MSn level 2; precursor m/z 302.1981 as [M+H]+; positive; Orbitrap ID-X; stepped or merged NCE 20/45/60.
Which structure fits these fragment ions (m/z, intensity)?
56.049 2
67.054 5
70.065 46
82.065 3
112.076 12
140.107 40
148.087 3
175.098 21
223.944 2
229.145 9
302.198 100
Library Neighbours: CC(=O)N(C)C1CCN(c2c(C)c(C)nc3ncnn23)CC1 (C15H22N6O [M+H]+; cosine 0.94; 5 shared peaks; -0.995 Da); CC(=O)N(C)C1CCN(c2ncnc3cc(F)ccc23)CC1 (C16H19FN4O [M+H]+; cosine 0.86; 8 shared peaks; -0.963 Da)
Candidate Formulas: C8H25ClFN9 (+0.9 ppm), C16H23N5O (+1.9 ppm), C16H31NS2 (+3.4 ppm); 6 CHNOPSFCl formulas within 5 ppm
Formula: C16H23N5O
Fragments: 175.098 C9H11N4+; 140.107 C8H14NO+; 70.065 C4H8N+
Smiles: CC(=O)N(C)C1CCN(c2cc(C)nc3cc(C)nn23)CC1
Name: N-(1-{2,5-dimethylpyrazolo[1,5-a]pyrimidin-7-yl}piperidin-4-yl)-N-methylacetamide
